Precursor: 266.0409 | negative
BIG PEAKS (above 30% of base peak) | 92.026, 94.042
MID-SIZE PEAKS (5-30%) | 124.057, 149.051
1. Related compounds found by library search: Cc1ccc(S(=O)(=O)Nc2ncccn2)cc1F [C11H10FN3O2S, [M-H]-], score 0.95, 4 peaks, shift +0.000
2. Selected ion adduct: [M-H]-
3. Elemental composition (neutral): C11H10FN3O2S
4. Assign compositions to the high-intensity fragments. 94.042 C4H4N3-
5. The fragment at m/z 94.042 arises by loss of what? C7H5FO2S
6. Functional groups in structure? sulfonamide, benzene ring, pyrimidine, aryl fluoride
7. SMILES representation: c1ccnc(NS(=O)(=O)c2cc(C)cc(F)c2)n1
8. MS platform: Bruker timsTOF Pro 2
9. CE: 60 eV
10. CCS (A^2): 155.5
